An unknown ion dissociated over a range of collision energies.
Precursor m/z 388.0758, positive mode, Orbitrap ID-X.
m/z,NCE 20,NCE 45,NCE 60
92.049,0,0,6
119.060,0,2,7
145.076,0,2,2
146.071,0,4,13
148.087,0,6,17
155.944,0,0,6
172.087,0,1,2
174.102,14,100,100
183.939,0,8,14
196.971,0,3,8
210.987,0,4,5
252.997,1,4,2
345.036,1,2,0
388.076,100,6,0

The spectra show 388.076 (C17H19BrN5O+) as the strongest signal at low energy, with 174.102 (C10H12N3+) taking its place at high energy.
Q: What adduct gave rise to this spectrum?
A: [M+H]+
Q: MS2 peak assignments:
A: 183.939 C6H3BrNO+; 174.102 C10H12N3+; 148.087 C8H10N3+; 146.071 C8H8N3+
Q: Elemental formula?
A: C17H18BrN5O
Q: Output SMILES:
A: CN(C(=O)c1cncc(Br)c1)C1CN(c2cc3c(nn2)CCC3)C1
